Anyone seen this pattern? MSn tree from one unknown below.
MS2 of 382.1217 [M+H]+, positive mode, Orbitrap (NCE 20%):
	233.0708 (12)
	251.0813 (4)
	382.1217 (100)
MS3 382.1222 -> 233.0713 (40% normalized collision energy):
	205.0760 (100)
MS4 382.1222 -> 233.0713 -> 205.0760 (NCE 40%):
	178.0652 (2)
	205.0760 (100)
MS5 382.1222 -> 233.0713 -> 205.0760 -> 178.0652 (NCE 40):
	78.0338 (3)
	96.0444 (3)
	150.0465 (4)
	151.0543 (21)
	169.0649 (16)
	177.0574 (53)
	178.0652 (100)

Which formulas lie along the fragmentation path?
C20H20N3O3S+ -(C5H11NO2S)-> C15H9N2O+ -(CO)-> C14H9N2+ -(CHN)-> C13H8N+
{"formula": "C20H19N3O3S", "class": "Amino acids, peptides, and analogues", "smiles": "CSCCC(NC(=O)c1cc(-c2ccccn2)nc2ccccc12)C(=O)O"}
